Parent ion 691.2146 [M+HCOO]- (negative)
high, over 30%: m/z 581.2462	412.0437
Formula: C30H39ClN6O4S2
Groups: primary amine; sulfonamide; benzene ring; pyrimidine; aryl chloride
Smiles: CNc1nccc(CN(C2CCC(N)CC2)S(=O)(=O)c2ccc(S(=O)(=O)N(Cc3ccc(Cl)cc3)C3CCCC3)cc2)n1
Name: Deltasonamide 2
Instrument: Orbitrap ID-X
Collision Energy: NCE 15%
